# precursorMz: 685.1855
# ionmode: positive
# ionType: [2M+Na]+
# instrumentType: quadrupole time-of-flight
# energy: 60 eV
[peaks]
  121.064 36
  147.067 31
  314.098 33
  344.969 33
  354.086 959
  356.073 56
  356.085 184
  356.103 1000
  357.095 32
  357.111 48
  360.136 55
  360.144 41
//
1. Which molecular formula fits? C18H18ClNO3
2. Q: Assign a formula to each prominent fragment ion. 354.086 C18H18ClNNaO3+; 121.064 C8H9O+
3. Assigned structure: O=C(Cc1cc(Cl)cc2c1OCC2)NC(CO)c1ccccc1
4. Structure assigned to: 2-(5-chloro-2,3-dihydro-1-benzofuran-7-yl)-N-[(1R)-2-hydroxy-1-phenylethyl]acetamide
